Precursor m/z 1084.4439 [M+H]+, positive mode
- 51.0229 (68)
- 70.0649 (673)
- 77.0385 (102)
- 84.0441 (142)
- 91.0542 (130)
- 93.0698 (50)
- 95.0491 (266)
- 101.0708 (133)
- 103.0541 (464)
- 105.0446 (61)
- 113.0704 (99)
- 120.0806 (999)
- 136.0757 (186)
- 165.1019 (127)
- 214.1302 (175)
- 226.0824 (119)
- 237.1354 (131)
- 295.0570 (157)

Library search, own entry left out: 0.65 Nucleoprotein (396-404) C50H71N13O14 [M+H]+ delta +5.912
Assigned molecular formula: C46H65N15O12S2
Likely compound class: Amino acids, peptides, and analogues
Canonical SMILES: NC(=O)CCC1NC(=O)C(Cc2ccccc2)NC(=O)C(Cc2ccc(O)cc2)NC(=O)C(N)CSSCC(C(=O)N2CCCC2C(=O)NC(CCCN=C(N)N)C(=O)NCC(N)=O)NC(=O)C(CC(N)=O)NC1=O
Compound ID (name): Argipressin
Instrument: Orbitrap ID-X, MSn scans merged into one pseudo-MS2
Collision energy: NCE 20/40/45/60 merged
